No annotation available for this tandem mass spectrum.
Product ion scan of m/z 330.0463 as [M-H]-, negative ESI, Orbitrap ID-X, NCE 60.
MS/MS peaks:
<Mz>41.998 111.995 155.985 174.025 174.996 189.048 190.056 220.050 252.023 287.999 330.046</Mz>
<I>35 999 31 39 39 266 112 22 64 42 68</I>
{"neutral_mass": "331.0546", "formula": "C16H14ClN3OS", "groups": "amide, nitrile, pyridine, thiophene, aryl chloride", "smiles": "CC1CCc2c(sc(NC(=O)c3cccnc3Cl)c2C#N)C1", "name": "2-chloro-N-(3-cyano-6-methyl-4,5,6,7-tetrahydro-1-benzothiophen-2-yl)pyridine-3-carboxamide"}
